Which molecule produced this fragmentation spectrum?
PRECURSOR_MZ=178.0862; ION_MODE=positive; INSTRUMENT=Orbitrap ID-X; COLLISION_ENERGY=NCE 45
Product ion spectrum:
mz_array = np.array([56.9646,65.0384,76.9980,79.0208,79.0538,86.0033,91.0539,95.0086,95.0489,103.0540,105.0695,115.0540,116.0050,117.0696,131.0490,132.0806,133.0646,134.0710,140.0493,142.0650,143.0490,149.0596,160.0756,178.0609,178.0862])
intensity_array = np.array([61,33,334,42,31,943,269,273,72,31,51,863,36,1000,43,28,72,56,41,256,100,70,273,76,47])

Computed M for [M+H]+: 178.0862 - 1.0073 = 177.0789
Candidates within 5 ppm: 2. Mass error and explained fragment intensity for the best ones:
C10H11NO2 -0.3 ppm, 57%
C5H12ClN5 +4.5 ppm, 0%
Peak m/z 117.0696 is consistent with C9H9+, a subformula of C10H11NO2 but not of C5H12ClN5.
C10H11NO2 was retained as the molecular formula: -0.3 ppm, RDBE 6, best fragment agreement.
Interpreting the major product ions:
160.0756 C10H10NO+, loss of water (H2O)
149.0596 C9H9O2+, loss of CH3N
143.0490 C10H7O+, loss of H5NO
142.0650 C10H8N+, loss of two waters (H4O2)
133.0646 C9H9O+, loss of CH3NO
117.0696 C9H9+, loss of CH3NO2
115.0540 C9H7+, loss of CH5NO2
95.0489 C6H7O+, loss of C4H5NO
91.0539 C7H7+, loss of C3H5NO2; benzyl/tropylium
Substructures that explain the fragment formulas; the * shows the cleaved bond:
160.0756 *C(=O)c1cccc2c1CCNC2
Taken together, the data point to O=C(O)c1cccc2c1CCNC2 (C10H11NO2).
